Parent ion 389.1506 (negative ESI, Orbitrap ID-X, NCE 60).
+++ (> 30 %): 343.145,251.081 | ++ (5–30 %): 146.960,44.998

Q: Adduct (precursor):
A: [M+HCOO]-
Q: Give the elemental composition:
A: C22H20N2O2
Q: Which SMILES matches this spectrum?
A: Cc1ccc(C(=O)Nc2cccc(NC(=O)c3ccc(C)cc3)c2)cc1
